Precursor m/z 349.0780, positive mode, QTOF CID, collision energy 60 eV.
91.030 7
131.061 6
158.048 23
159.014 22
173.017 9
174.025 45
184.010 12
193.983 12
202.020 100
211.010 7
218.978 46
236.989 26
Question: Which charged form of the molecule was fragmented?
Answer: [M+H]+
Question: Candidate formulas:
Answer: C20H10F2N2O2 (-0.9 ppm), C14H18ClFN2O3S (-1.0 ppm), C17H17ClN2O2S (+2.3 ppm), C17H14ClFN2O3 (+8.7 ppm); 115 CHNOPSFCl formulas within 10 ppm
Question: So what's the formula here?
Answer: C17H17ClN2O2S
Question: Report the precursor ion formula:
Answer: C17H18ClN2O2S+
Question: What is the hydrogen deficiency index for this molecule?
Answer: 10
Question: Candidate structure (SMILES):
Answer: O=C(Nc1cccnc1-c1ccc(Cl)s1)C1CCOC1C1CC1
Question: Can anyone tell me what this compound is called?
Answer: rac-(2R,3S)-N-[2-(5-chlorothiophen-2-yl)pyridin-3-yl]-2-cyclopropyloxolane-3-carboxamide
